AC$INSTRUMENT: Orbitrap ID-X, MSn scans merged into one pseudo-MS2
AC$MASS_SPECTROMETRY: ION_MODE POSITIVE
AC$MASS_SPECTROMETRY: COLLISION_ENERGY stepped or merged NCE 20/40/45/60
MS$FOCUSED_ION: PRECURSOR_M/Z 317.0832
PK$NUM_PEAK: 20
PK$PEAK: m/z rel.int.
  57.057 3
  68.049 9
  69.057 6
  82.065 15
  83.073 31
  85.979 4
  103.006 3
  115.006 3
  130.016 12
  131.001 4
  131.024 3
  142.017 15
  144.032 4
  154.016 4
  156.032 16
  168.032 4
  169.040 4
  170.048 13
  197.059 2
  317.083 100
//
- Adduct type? [M+H]+
- Anyone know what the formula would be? C12H17ClN4O2S
- SMILES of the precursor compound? O=S(=O)(C1CC1)N1CCCN(c2ncc(Cl)cn2)CC1
